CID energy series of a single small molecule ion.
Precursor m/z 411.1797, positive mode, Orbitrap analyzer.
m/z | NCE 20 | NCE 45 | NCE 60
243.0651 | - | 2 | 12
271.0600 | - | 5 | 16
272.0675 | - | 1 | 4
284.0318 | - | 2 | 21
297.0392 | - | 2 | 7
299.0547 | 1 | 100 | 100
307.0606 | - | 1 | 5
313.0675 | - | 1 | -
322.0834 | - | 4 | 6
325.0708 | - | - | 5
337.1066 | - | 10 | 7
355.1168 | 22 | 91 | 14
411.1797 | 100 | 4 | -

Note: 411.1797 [C24H27O6+] is the top peak at low CE, replaced by 299.0547 [C16H11O6+] once the energy is high.
1. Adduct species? [M+H]+
2. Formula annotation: C24H26O6
3. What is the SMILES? COc1c(O)cc2oc3cc4c(c(O)c3c(=O)c2c1CC=C(C)C)CCC(C)(C)O4
4. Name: 3-isomangostin
5. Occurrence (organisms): Garcinia mangostana, Garcinia morella, Garcinia dulcis
